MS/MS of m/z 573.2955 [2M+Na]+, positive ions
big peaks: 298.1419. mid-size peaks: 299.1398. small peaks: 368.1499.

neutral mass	275.1521
formula	C16H21NO3
instrument	Bruker timsTOF Pro 2
collision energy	stepped 20/40 eV
ccs	232.2
